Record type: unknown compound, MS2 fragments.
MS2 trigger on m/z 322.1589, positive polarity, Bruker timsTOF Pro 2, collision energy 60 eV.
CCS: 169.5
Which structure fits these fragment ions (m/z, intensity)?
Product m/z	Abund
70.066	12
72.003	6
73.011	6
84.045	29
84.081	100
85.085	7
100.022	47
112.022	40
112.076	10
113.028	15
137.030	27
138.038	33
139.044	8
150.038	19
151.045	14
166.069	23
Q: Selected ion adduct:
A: [M+H]+
Q: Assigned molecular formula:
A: C16H23N3O2S
Q: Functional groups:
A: amide, lactam, piperidine, thiazole
Q: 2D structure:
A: s1cc(C)nc1C1CCCCN1C(=O)C1CC(=O)N(CC)C1
